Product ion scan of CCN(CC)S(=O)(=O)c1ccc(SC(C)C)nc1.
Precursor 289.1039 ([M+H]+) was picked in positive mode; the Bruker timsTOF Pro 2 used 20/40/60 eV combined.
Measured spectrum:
S, above 30% of base peak: 72.081 [C4H10N+] 247.058 [C9H15N2O2S2+] 289.105 [C12H21N2O2S2+] | M, 5-30%: 78.034 [C5H4N+] 85.011 100.021 [C4H6NS+] 111.014 [C5H5NS+] 112.022 [C5H6NS+] 127.009 128.017 175.984 [C5H6NO2S2+] 249.054 | W, below 5%: 70.995 99.014 [C4H5NS+]
Ion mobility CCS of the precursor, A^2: 167.4
